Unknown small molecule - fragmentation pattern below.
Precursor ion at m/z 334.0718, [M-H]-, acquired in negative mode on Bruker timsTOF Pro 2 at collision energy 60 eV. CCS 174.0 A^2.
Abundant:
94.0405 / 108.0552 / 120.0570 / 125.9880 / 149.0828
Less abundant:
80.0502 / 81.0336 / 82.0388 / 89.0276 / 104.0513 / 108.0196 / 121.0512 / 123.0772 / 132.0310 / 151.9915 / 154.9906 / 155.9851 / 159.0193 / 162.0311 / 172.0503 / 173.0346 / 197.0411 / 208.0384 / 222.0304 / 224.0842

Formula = C14H14ClN5O3
Smiles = O=C(c1ccc([N+](=O)[O-])c(Cl)c1)N1CCCC(c2nnc[nH]2)C1
